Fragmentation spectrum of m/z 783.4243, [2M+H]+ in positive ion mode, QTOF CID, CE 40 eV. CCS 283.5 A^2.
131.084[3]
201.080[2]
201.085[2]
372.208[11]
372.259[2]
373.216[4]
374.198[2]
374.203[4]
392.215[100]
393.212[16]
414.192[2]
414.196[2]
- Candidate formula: C21H27F2N3O2
- Structure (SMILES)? CC(C)Cn1ncc(C(=O)N2CCC(c3ccccc3)C(CO)C2)c1C(F)F
